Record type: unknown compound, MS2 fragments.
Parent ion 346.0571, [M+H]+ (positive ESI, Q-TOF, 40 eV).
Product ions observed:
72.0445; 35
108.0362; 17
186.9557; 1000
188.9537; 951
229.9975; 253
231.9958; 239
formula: C13H17BrFN3O2
smiles: CNC(=O)NC(=O)CCN(C)Cc1cc(Br)ccc1F
